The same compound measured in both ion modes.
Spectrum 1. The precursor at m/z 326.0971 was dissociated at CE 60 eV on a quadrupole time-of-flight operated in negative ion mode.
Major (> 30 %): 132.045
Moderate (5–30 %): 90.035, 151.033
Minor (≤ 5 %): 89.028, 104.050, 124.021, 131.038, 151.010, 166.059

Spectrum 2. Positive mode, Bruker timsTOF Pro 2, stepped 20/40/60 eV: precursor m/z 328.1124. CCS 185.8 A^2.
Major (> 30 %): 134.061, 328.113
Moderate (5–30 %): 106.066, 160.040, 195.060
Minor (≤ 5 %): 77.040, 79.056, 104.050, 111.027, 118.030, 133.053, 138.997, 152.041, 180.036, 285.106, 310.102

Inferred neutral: 327.1044 from 326.0971 as [M-H]-, 327.1051 from 328.1124 as [M+H]+
- Formula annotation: C17H17N3O2S
- Which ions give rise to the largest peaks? from the [M+H]+ precursor, 195.060 C9H11N2OS+; 180.036 C8H8N2OS+; 160.040 C9H6NO2+; 134.061 C8H8NO+; 106.066 C7H8N+
- Annotated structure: Cc1ccc2oc(C(=O)Nc3nc4c(s3)CCC4(C)C)cc2n1
